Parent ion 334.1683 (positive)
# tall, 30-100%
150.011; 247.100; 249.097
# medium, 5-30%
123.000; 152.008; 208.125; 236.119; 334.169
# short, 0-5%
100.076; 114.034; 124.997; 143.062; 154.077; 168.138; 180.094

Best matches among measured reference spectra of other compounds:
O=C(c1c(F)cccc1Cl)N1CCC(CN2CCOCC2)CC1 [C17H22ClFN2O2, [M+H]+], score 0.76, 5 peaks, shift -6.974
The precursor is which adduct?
[M+H]+
Mass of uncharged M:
333.1608
Possible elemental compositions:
C11H23F4N5S (0.0 ppm), C18H24ClN3O (+0.7 ppm), C8H22ClF2N9O (+1.9 ppm), C17H29Cl2NO (-4.8 ppm), C12H26ClF2N3O3 (-6.2 ppm); 36 CHNOPSFCl formulas within 10 ppm
Chemical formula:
C18H24ClN3O
Which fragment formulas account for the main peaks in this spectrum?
247.100 C14H16ClN2+, 150.011 C8H5ClN+, 123.000 C7H4Cl+
Which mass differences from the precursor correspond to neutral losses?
C4H9NO (morpholine) to 247.100
What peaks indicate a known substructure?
100.076 = methylene-morpholinium
Annotated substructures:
tertiary amine; nitrile; benzene ring; piperidine; morpholine; aryl chloride
Write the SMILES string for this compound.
N#Cc1cc(Cl)ccc1CN1CCC(CN2CCOCC2)CC1
Instrument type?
Bruker timsTOF Pro 2
Collision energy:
20/40/60 eV combined
Collision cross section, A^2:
177.6
